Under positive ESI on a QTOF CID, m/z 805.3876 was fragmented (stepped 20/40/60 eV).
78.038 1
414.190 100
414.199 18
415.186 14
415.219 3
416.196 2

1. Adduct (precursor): [2M+Na]+
2. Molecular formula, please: C22H25N5O2
3. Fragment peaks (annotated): 414.190 C22H25N5NaO2+
